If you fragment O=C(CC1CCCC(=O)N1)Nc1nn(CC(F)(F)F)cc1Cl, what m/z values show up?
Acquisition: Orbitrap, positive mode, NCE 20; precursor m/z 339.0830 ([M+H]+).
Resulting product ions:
dominant: 98.060, 140.070, 200.019, 242.030
intermediate: 339.083
